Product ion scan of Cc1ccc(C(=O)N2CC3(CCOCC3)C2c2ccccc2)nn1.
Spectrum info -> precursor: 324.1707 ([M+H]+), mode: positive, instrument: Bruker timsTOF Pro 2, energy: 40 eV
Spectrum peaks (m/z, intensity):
strong (>30%): 121.040 150.067
medium (5-30%): 93.046 139.051
weak (<5%): 128.063 129.070 141.071 143.086
